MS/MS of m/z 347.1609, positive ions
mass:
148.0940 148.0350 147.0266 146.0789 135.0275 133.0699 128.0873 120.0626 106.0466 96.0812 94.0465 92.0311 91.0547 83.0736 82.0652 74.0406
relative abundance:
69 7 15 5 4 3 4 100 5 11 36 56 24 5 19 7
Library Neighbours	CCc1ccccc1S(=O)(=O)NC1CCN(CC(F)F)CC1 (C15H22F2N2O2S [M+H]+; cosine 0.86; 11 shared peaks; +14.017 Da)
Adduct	[M+H]+
Formula	C16H24F2N2O2S
Smiles	CC(C)c1ccccc1S(=O)(=O)NC1CCN(CC(F)F)CC1
Instrument	Bruker timsTOF Pro 2
Collision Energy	60 eV
Ccs	176.2
